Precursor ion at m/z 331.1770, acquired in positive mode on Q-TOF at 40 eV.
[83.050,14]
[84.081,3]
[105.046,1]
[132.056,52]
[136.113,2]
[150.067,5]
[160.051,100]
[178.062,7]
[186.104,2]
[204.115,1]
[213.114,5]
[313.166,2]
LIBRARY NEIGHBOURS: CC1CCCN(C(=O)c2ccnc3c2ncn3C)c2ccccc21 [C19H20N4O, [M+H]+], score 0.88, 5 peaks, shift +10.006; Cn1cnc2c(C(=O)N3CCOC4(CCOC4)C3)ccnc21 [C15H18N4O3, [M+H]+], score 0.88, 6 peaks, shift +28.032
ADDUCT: [M+H]+
NEUTRAL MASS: 330.1692
FORMULA: C17H22N4O3
FRAGMENTS: 160.051 C8H6N3O+; 132.056 C7H6N3+; 83.050 C5H7O+
GROUPS: amide; pyridine; morpholine; imidazole
SMILES: Cn1cnc2c(C(=O)N3CC(C)(C)OC4(CCOC4)C3)ccnc21
